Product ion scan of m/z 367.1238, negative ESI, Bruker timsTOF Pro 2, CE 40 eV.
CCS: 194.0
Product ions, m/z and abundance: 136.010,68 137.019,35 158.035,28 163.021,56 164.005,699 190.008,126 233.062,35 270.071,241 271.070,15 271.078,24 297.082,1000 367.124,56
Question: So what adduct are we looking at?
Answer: [M-H]-
Question: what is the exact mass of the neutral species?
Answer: 368.1307
Question: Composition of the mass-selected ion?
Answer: C19H19N4O2S-
Question: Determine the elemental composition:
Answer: C19H20N4O2S
Question: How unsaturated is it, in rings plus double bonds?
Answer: 12
Question: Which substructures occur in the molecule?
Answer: amide; benzene ring; pyridine; thiazole
Question: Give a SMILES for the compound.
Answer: CCCC(=O)Nc1nc2ccc(NC(=O)Cc3cnccc3C)cc2s1
